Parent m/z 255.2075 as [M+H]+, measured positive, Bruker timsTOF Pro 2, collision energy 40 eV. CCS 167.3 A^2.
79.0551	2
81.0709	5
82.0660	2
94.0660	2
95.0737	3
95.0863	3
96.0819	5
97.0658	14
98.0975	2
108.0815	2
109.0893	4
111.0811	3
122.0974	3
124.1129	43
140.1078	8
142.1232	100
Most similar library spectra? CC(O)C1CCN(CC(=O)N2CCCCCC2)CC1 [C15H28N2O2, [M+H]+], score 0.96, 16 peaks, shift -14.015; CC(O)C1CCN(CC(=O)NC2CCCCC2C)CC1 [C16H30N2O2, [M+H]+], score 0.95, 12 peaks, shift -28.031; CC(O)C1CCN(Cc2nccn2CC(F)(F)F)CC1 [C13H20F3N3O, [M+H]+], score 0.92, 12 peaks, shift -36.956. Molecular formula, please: C14H26N2O2. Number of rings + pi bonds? 3. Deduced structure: CC(O)C1CCN(CC(=O)NC2CCCC2)CC1.
